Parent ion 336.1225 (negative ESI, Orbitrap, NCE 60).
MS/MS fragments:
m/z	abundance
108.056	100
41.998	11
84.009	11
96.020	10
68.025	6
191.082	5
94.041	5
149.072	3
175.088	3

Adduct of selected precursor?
[M+Cl]-
Exact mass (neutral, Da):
301.1539
Formula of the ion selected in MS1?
C15H19ClN5O2-
Identify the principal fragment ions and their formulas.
108.056 C5H6N3-, 96.020 C3H2N3O-, 84.009 C3H2NO2-, 68.025 C2H2N3-, 41.998 CNO-
Peak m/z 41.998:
CNO-
The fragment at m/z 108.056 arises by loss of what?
C10H13ClN2O2
Indicative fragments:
41.998 = cyanate
What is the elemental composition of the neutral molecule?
C15H19N5O2
Calculate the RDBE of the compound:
9
Functional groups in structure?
amide; pyridine
Can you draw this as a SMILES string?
CCc1cnccc1C(=O)NCC1CCC(c2ncn[nH]2)O1
